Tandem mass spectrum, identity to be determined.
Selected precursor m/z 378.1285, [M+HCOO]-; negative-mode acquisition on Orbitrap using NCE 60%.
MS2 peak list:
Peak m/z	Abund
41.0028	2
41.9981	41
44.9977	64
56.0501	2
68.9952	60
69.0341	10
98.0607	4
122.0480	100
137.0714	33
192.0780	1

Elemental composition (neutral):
C14H18F3N3O3
SMILES:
COc1ncc(C)cc1NC(=O)N1CCC(O)(C(F)(F)F)CC1
